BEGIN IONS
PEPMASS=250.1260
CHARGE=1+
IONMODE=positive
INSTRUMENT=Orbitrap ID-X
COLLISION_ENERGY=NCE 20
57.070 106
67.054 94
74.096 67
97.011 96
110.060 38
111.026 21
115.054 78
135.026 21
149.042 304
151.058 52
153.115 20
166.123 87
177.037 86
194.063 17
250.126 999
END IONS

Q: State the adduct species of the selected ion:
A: [M+H]+
Q: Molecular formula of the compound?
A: C14H19NOS
Q: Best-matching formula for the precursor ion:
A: C14H20NOS+
Q: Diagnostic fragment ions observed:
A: 57.070 = butyl cation
Q: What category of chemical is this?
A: Fatty amides
Q: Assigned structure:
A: CC(C)CNC(=O)C=CC=CCc1cccs1
Q: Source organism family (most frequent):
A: Asteraceae
